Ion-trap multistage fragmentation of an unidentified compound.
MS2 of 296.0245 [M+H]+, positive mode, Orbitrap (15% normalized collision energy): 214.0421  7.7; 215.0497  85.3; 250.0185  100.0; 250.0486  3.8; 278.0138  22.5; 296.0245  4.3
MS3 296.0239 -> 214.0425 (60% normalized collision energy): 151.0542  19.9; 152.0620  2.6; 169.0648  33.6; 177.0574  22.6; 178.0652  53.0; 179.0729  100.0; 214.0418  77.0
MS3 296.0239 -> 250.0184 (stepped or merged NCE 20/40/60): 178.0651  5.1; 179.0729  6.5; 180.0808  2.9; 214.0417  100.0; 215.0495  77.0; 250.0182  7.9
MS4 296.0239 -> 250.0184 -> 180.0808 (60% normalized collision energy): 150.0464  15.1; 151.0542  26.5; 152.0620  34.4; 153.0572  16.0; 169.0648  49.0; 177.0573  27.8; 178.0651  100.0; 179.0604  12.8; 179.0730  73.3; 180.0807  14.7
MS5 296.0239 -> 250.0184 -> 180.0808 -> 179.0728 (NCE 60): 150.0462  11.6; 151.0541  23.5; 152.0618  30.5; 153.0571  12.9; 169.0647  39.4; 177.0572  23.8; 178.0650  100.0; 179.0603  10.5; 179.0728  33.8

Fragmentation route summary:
C14H12Cl2NO2+ -(CH3ClO2)-> C13H9ClN+
C14H12Cl2NO2+ -(CH2O2)-> C13H10Cl2N+ -(Cl2)-> C13H10N+ -(H)-> C13H9N+
Q: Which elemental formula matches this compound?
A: C14H11Cl2NO2
Q: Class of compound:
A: Benzenoids > Benzene and substituted derivatives > Halobenzenes
Q: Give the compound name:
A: diclofenac
Q: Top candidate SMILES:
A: c1(Cl)cccc(Cl)c1Nc1ccccc1CC(=O)O
